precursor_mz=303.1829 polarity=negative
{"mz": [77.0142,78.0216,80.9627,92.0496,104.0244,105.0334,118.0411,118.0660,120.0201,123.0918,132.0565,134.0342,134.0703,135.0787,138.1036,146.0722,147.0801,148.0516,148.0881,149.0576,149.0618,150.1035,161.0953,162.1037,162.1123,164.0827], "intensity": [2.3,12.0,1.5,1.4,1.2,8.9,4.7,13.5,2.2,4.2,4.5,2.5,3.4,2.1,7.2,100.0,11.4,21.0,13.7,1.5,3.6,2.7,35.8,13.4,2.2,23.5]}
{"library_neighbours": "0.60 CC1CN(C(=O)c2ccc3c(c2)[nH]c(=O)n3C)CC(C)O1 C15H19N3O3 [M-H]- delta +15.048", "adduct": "[M-H]-", "formula": "C16H24N4O2", "precursor_ion": "C16H23N4O2-", "fragments": "164.0827 C8H10N3O-; 148.0881 C8H10N3-; 146.0722 C8H8N3-; 138.1036 C7H12N3-; 78.0216 C4H2N2-", "smiles": "Cc1cc(C(=O)Nc2cc(C(C)(C)C)nn2C(C)(C)C)on1", "instrument": "Bruker timsTOF Pro 2", "collision_energy": "60 eV", "ccs": "183.7"}
